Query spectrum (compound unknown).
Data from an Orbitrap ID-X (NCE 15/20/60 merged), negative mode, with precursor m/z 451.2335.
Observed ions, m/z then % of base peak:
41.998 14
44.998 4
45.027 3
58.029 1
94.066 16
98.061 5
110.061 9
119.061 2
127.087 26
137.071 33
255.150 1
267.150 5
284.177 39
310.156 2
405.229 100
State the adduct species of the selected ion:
[M+HCOO]-
Give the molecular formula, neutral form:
C24H30N4O2
What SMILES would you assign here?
Cc1ccc2[nH]cc(CCNC(=O)C3CCCN(C(=O)c4[nH]c(C)cc4C)C3)c2c1
Compound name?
1-(3,5-DIMETHYL-1H-PYRROLE-2-CARBONYL)-N-[2-(5-METHYL-1H-INDOL-3-YL)ETHYL]PIPERIDINE-3-CARBOXAMIDE
